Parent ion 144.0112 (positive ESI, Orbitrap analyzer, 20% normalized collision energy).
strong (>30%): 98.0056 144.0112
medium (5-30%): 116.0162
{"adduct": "[M+H]+", "neutral_mass": "143.0041", "candidate_formulas": "C5H5NO2S (-1.2 ppm)", "formula": "C5H5NO2S", "neutral_losses": "CO (carbon monoxide) to 116.0162; CH2O2 (formic acid (or H2O + CO)) to 98.0056", "smiles": "O=C(O)Cc1nccs1"}
